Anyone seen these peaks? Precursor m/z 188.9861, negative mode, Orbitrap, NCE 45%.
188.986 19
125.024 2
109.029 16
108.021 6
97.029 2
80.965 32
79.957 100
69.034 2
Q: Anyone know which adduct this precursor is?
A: [M-H]-
Q: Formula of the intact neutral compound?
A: C6H6O5S
Q: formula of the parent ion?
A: C6H5O5S-
Q: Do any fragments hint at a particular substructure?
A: 79.957 = SO3 radical anion
Q: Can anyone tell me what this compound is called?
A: 2,5-Dihydroxybenzenesulfonic Acid
Q: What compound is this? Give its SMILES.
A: c1c(O)ccc(O)c1S(=O)(=O)O
